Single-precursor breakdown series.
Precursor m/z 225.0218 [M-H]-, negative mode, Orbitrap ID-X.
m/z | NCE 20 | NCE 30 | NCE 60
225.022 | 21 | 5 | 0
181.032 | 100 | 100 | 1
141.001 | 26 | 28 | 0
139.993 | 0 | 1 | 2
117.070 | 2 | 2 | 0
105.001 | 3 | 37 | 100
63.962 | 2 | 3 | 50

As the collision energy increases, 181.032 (C9H9O2S-) gives way to 105.001 (C3H5O2S-) as the dominant ion.
Exercise: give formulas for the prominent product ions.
181.032 C9H9O2S-, 141.001 C6H5O2S-, 105.001 C3H5O2S-, 63.962 O2S-
Determine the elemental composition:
C10H10O4S
Structure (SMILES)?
C1(S(=O)(=O)c2ccc(C(=O)O)cc2)CC1
